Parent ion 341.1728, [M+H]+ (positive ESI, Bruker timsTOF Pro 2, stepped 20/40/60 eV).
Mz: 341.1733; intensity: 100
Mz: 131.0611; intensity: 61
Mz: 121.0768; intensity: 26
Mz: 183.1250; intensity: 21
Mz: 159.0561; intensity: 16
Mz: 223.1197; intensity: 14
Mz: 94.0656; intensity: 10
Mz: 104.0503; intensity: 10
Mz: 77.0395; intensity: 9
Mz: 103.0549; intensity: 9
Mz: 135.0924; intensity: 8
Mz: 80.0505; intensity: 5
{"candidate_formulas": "C17H20N6O2 (+2.2 ppm), C13H28N2O6S (-3.8 ppm), C11H22F2N6O4 (-4.5 ppm), C10H25FN8S2 (+8.1 ppm); 49 CHNOPSFCl formulas within 10 ppm", "formula": "C17H20N6O2", "fragments": "183.1250 C8H15N4O+; 131.0611 C8H7N2+; 121.0768 C7H9N2+", "smiles": "COC1CN(C(=O)Cn2cc3ccccc3n2)CC1c1cn(C)nn1"}
